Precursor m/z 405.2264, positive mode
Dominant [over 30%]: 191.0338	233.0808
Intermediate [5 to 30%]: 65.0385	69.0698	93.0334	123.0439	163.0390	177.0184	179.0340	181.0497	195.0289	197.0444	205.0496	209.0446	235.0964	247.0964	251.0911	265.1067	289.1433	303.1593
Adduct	[M+H]+
Candidate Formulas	C11H33ClN10O2S (-1.5 ppm), C23H32O6 (-1.9 ppm), C14H31F3N6O2S (+2.5 ppm), C27H32OS (+4.3 ppm), C19H28N6O4 (+4.8 ppm); 39 CHNOPSFCl formulas within 5 ppm
Formula	C23H32O6
Fragments	251.0911 C13H15O5+; 247.0964 C14H15O4+; 235.0964 C13H15O4+; 233.0808 C13H13O4+; 65.0385 C5H5+
Rdbe	8
Groups	carboxylic acid, ketone, phenol, methoxy, benzene ring, prenyl
Smiles	CCCC(CC(=O)O)c1c(OC)c(CC=C(C)C)c(O)c2c1OC(C)C(C)C2=O
Name	3-[5-hydroxy-7-methoxy-2,3-dimethyl-6-(3-methylbut-2-enyl)-4-oxo-2,3-dihydrochromen-8-yl]hexanoic acid
Instrument	Orbitrap ID-X
Collision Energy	NCE 60%
